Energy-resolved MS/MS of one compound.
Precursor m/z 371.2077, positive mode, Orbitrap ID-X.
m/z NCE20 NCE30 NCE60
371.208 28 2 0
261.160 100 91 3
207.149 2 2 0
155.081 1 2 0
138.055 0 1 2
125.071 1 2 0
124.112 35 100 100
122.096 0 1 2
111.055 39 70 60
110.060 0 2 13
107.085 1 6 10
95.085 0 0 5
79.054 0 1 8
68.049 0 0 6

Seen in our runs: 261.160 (C15H21N2O2+) tops the low-energy scan, 124.112 (C8H14N+) tops the high-energy scan.
Adduct: [M+H]+
Fragments: 261.160 C15H21N2O2+; 124.112 C8H14N+; 111.055 C5H7N2O+; 110.060 C6H8NO+
Formula: C20H26N4O3
Smiles: Cc1cnc(OCC23CCCC2CN(C(=O)Cc2c(C)noc2C)C3)nc1
